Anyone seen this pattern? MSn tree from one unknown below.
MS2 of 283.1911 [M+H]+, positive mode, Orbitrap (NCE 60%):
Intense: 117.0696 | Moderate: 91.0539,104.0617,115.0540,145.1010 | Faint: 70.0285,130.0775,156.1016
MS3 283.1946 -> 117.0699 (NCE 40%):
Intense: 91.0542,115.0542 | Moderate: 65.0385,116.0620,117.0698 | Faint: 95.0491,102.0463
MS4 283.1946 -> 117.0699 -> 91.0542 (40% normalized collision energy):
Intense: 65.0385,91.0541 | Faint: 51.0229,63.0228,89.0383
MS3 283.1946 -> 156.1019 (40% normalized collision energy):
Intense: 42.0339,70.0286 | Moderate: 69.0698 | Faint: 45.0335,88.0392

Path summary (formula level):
C17H23N4+ -(C8H14N4)-> C9H9+ -(C2H2)-> C7H7+
Write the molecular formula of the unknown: C17H22N4. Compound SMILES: C(NC1CCc2ncnn2C1)c1ccc(C2CCC2)cc1.
